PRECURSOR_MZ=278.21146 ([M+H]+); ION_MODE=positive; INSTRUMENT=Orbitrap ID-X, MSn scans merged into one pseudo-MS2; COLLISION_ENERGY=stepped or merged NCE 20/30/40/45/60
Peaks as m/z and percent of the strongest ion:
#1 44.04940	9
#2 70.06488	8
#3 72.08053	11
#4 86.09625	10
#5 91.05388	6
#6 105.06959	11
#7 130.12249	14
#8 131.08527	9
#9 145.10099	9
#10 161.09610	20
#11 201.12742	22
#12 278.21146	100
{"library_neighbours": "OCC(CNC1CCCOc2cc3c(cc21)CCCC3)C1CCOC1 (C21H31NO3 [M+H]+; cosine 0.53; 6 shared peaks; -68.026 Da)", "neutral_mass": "277.2042", "formula": "C17H27NO2", "precursor_ion": "C17H28NO2+", "class": "Benzenoids / Indanes", "smiles": "Cc1ccc(OCC(O)C(C)NC(C)C)c2c1CCC2", "name": "Zenidolol"}
